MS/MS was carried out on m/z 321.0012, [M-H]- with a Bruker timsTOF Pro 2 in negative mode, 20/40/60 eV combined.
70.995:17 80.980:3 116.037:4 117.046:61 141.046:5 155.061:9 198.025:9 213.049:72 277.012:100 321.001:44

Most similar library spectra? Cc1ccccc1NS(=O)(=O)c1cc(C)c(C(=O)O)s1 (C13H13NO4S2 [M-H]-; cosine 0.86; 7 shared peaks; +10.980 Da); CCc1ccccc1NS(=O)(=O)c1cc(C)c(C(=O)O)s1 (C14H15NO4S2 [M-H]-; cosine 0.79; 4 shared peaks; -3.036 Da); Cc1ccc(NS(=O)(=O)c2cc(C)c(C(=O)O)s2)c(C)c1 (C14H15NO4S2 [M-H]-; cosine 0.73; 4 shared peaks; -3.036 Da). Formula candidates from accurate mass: C13H10N2O4S2 (+0.9 ppm), C8H6Cl2F2N8 (+7.5 ppm), C13H10F4OS2 (-7.6 ppm), C8H16FO6PS2 (-7.8 ppm), C11H9F3N2O2S2 (+8.5 ppm); 100 CHNOPSFCl formulas within 10 ppm. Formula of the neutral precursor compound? C13H10N2O4S2. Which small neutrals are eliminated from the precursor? CO2 (carbon dioxide) to 277.012. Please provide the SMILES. C(=O)(O)c1sc(S(=O)(=O)Nc2cccc(C#N)c2)cc1C. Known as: 5-[(3-cyanophenyl)sulfamoyl]-3-methylthiophene-2-carboxylic acid.
